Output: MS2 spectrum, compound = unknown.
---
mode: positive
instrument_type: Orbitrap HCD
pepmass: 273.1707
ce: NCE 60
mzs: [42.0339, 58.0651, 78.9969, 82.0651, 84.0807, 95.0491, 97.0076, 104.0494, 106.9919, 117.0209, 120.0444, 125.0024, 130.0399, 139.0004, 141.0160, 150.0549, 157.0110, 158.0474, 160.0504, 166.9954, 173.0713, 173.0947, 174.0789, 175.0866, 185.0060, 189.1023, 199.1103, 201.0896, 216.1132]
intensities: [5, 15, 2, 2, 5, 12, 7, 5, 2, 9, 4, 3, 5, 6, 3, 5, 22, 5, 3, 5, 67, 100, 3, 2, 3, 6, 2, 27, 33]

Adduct [M+H]+ -> M = 273.1707 - 1.0073 = 272.1634 Da
Of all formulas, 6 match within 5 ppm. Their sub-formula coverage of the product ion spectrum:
C15H20N4O -1.1 ppm, 86%
C7H22ClFN8 -2.1 ppm, 40%
C8H17FN10 +4.6 ppm, 37%
Looks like C15H20N4O is the answer: fragments fit, -1.1 ppm, RDBE 8.
Peak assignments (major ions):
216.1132 C12H14N3O+, loss of C3H7N
201.0896 C11H11N3O+, loss of C4H10N
173.0947 C10H11N3+, loss of C5H10NO
173.0713 C10H9N2O+, loss of C5H12N2
58.0651 C3H8N+, loss of C12H13N3O
Substructure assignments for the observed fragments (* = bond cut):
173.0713 *c1nc2ccc(OC)cc2nc1C
The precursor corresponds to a C15H20N4O species with structure COc1ccc2nc(N3CCN(C)CC3)c(C)nc2c1.
